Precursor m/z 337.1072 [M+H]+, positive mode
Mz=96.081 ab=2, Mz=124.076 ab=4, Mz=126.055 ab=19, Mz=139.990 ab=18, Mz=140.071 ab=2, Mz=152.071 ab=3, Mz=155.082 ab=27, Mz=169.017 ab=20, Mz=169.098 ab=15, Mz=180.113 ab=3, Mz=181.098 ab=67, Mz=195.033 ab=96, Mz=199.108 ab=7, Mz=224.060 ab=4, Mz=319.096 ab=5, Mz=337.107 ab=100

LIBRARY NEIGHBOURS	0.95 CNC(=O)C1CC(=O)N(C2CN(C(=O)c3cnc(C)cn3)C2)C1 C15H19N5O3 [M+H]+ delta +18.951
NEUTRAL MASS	336.0989
FORMULA	C15H17ClN4O3
SMILES	CNC(=O)C1CC(=O)N(C2CN(C(=O)c3ccc(Cl)cn3)C2)C1
NAME	1-[1-(5-chloropyridine-2-carbonyl)azetidin-3-yl]-N-methyl-5-oxopyrrolidine-3-carboxamide
INSTRUMENT	Bruker timsTOF Pro 2
COLLISION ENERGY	20 eV
